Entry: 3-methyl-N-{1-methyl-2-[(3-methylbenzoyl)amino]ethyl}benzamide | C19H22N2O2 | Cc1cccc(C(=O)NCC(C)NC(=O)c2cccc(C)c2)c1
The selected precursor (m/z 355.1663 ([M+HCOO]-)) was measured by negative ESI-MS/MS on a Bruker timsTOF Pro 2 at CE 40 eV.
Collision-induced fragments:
strong (>30%): 134.062
medium (5-30%): 310.171 309.173 174.091 91.054
